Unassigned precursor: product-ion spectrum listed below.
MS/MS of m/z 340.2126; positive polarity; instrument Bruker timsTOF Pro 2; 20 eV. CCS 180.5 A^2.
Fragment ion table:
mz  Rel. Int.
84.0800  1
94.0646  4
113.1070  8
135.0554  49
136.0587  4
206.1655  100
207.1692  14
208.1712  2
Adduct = [M+H]+
Neutral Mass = 339.2059
Formula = C19H25N5O
Smiles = Cc1cc(NC(=O)N2CCC(CN(C)Cc3cccnc3)C2)ccn1
